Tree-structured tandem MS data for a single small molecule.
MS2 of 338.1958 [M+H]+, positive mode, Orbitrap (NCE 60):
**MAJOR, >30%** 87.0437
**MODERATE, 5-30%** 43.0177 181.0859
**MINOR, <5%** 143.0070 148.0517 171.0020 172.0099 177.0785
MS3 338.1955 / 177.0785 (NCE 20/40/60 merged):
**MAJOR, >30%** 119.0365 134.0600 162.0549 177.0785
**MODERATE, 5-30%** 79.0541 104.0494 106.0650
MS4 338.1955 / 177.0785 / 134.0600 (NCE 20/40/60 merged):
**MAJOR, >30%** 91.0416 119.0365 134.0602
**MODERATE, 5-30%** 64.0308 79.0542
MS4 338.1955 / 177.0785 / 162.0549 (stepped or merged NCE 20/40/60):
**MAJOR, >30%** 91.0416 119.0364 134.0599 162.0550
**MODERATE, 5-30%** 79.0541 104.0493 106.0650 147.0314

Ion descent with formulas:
C18H28NO5+, minus C8H17O3 gives C10H11NO2+, minus C2H3O gives C8H8NO+
C18H28NO5+, minus C8H17O3 gives C10H11NO2+, minus CH3 gives C9H8NO2+
Which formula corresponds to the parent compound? C18H27NO5. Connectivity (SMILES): COc1cc(C2NCCC3(OCCO3)C2(C)C)cc(OC)c1OC.
